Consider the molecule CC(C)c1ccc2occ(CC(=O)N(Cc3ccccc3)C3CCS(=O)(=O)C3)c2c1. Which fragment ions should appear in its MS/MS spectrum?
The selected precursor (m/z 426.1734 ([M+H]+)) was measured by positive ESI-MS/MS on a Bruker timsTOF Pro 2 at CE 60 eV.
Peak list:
91.0549: 96 = C7H7+
103.0559: 4
115.0547: 10 = C9H7+
128.0619: 6 = C10H8+
129.0711: 9 = C10H9+
130.0789: 3 = C10H10+
131.0491: 10 = C9H7O+
158.0736: 56 = C11H10O+
171.0815: 3 = C12H11O+
173.0964: 100 = C12H13O+
178.0790: 19
192.0917: 3
193.1020: 11
202.0786: 2
203.0855: 3
219.0801: 4
221.0977: 4
CCS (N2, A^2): 205.0
